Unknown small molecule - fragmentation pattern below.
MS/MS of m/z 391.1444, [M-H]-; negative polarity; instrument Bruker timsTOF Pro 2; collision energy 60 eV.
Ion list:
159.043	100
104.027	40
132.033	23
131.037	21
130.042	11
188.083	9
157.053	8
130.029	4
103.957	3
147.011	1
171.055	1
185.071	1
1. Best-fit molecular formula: C18H24N4O4S
2. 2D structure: O=S(=O)(CC(=O)N1CC(n2cc(-c3ccc(OCC)cc3)nn2)C1)C(C)C
